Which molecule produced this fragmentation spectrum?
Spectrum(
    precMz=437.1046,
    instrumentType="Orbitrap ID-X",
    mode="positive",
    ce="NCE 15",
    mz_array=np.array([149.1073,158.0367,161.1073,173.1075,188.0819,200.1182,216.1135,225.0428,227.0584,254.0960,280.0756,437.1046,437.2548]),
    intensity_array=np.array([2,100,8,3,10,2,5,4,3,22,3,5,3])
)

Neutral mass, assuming [M+H]+: 437.1046 - 1.0073 = 436.0973 Da.
Exam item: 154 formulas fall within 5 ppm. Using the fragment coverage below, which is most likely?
C19H21ClN4O4S +0.3 ppm, 100%
C25H13FN4O3 +0.4 ppm, 100%
C17H14F6N4O3 +0.7 ppm, 100%
C16H16N6O9 -1.3 ppm, 100%
C15H11F3N10O3 +1.3 ppm, 100%
Fragment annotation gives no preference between C19H21ClN4O4S and C16H16N6O9; C19H21ClN4O4S is the formula (+0.3 ppm, RDBE 11).
The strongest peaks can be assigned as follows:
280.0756 C12H14N3O3S+, loss of C7H8ClNO
254.0960 C11H16N3O2S+, loss of C8H6ClNO2
225.0428 C10H10ClN2O2+, loss of C9H12N2O2S
216.1135 C12H14N3O+, loss of C7H8ClNO3S
188.0819 C10H10N3O+, loss of C9H12ClNO3S
161.1073 C10H13N2+, loss of C9H9ClN2O4S
158.0367 C7H9ClNO+, loss of C12H13N3O3S
Product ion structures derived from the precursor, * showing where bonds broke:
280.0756 *C(=O)NCCN1c2ccccc2N(C2CC2)S1(=O)=O
254.0960 *NCCN1c2ccccc2N(C2CC2)S1(=O)=O
225.0428 *CCNC(=O)Nc1cc(Cl)ccc1OC
158.0367 *Nc1cc(Cl)ccc1OC
Annotation: COc1ccc(Cl)cc1NC(=O)NCCN1c2ccccc2N(C2CC2)S1(=O)=O, C19H21ClN4O4S
